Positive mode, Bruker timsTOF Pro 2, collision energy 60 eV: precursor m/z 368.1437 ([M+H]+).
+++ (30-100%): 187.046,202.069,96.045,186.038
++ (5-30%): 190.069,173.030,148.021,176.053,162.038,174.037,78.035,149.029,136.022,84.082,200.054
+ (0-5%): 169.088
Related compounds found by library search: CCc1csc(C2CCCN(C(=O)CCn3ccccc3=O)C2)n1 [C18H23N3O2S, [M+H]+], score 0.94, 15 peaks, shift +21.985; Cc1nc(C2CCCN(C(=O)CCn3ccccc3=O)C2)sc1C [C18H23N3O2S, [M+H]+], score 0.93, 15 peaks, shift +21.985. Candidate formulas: C10H22FN9OS2 (-2.3 ppm), C20H21N3O2S (+2.7 ppm), C12H17F4N7O2 (-4.3 ppm), C14H21ClF3N5O (-6.1 ppm); 86 CHNOPSFCl formulas within 10 ppm. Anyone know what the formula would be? C20H21N3O2S. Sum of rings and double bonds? 12. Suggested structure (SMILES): O=C(CCn1ccccc1=O)N1CCCC(c2nc3ccccc3s2)C1.
